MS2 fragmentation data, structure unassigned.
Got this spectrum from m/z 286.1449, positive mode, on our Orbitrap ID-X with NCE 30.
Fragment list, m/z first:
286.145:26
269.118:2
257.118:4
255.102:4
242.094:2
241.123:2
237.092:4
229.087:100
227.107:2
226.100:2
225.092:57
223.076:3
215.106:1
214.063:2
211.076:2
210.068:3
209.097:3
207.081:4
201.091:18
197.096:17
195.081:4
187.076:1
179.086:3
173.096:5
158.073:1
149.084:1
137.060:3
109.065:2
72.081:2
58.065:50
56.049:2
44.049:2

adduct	[M+H]+
formula	C17H19NO3
smiles	COc1ccc2c3c1OC1CC(=O)C=CC31CCN(C)C2
name	Galanthaminone
main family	Amaryllidaceae
